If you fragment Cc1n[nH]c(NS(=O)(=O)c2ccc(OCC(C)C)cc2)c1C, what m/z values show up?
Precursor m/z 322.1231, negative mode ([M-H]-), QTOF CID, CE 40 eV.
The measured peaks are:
63.9621(32) "O2S-"
80.0504(307) "C5H6N-"
92.0265(188) "C4H2N3-"
93.0344(224) "C6H5O-"
95.0614(23) "C5H7N2-"
96.0452(202)
108.0212(321)
108.0565(110) "C5H6N3-"
109.0649(23) "C7H9O-"
118.0290(24)
149.0970(742) "C10H13O-"
155.9886(286) "C4H2N3O2S-"
172.0186(54) "C5H6N3O2S-"
201.0914(157)
213.0590(999) "C10H13O3S-"
265.0523(209) "C11H11N3O3S-"
322.1227(113) "C15H20N3O3S-"
